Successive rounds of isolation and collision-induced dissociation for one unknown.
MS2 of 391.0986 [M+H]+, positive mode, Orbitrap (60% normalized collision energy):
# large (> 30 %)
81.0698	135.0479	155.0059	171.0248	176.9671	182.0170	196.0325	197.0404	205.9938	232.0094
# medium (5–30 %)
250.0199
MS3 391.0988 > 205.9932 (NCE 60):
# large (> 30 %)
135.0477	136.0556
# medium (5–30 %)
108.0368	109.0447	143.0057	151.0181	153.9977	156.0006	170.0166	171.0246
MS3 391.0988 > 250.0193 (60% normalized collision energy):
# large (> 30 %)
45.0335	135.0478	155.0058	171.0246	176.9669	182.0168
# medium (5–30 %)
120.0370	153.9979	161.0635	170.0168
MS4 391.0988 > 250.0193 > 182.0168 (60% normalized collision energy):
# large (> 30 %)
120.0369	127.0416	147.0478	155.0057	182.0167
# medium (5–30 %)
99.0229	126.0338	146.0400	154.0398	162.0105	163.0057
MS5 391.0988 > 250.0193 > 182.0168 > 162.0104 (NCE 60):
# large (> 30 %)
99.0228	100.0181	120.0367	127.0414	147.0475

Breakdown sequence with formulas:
C17H22Cl2FN2O3+ -(C9H15NO3)-> C8H7Cl2FN+
C17H22Cl2FN2O3+ -(C7H11NO2)-> C10H11Cl2FNO+ -(CH5ClO)-> C9H6ClFN+ -(FH)-> C9H5ClN+
Empirical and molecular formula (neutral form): C17H21Cl2FN2O3. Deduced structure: O1CCN(C(=O)NC2CCC(O)CC2)CC1c1cc(F)c(Cl)cc1Cl.
